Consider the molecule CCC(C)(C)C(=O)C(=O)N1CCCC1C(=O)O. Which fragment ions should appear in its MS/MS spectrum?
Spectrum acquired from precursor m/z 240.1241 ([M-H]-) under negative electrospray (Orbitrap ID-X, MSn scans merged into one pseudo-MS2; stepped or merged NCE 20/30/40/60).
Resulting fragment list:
high (> 30 %): [168.1388, 240.1231]
mid (5–30 %): [40.0189, 66.0344]
low (≤ 5 %): [96.0449, 115.0756, 140.1079, 212.1276]
